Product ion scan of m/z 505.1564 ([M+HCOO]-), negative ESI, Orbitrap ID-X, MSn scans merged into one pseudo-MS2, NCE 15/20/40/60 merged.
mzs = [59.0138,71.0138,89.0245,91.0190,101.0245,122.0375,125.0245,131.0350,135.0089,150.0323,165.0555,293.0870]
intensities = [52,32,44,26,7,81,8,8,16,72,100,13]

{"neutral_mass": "460.1581", "precursor_ion": "C21H29O14-", "diagnostic_ions": "59.0138 = acetate or sugar cross-ring ion", "formula": "C20H28O12", "rdbe": "7", "smiles": "COc1ccc(C(C)=O)c(OC2OC(COC3OCC(O)C(O)C3O)C(O)C(O)C2O)c1", "name": "Paeonolide"}
